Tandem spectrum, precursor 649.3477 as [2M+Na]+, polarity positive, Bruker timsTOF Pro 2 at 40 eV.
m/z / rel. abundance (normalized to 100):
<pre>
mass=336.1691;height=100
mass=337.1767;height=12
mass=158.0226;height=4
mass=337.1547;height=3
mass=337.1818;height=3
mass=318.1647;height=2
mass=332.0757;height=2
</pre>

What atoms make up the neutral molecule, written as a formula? C18H23N3O2. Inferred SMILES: CCN(CCNC(=O)Cn1ccccc1=O)c1ccccc1C.
